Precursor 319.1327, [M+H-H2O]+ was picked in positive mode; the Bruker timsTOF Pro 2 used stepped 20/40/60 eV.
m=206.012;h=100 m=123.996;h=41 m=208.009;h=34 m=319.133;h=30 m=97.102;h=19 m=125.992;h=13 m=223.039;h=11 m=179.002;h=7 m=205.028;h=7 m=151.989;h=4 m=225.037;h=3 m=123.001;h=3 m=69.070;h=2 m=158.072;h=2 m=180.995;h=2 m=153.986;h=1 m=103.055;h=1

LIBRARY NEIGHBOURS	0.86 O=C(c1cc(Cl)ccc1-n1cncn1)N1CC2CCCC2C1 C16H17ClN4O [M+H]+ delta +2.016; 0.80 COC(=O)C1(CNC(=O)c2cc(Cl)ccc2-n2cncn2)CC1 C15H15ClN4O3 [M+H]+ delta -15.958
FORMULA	C16H21ClN4O2
FRAGMENTS	223.039 C9H8ClN4O+; 206.012 C9H5ClN3O+; 205.028 C9H6ClN4+; 151.989 C7H3ClNO+; 123.996 C6H3ClN+; 123.001 C7H4Cl+; 97.102 C7H13+
SMILES	CCC(NC(=O)c1cc(Cl)ccc1-n1cncn1)C(O)C(C)C
